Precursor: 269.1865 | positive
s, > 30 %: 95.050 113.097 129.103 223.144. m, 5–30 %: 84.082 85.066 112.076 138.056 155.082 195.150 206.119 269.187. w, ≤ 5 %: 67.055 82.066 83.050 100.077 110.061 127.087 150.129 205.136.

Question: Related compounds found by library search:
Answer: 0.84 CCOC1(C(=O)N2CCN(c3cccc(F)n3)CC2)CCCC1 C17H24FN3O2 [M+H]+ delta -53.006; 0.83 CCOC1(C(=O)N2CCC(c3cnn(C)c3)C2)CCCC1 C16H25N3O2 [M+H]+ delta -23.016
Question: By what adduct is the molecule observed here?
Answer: [M+H]+
Question: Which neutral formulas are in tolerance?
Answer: C14H24N2O3 (+2.0 ppm), C9H25ClN6O (+5.2 ppm), C8H25N6O2P (+5.8 ppm); 10 CHNOPSFCl formulas within 10 ppm
Question: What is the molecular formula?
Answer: C14H24N2O3
Question: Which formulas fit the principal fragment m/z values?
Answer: 223.144 C12H19N2O2+; 129.103 C6H13N2O+; 113.097 C7H13O+; 95.050 C6H7O+; 85.066 C5H9O+
Question: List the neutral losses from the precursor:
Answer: C2H6O (ethanol) to 223.144
Question: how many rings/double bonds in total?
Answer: 4
Question: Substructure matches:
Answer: amide; pyrrolidine
Question: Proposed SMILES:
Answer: CCOC1(C(=O)N2CC(C)C(C(N)=O)C2)CCCC1
Question: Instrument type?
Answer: Bruker timsTOF Pro 2
Question: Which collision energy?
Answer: stepped 20/40/60 eV
Question: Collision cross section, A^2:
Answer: 160.9
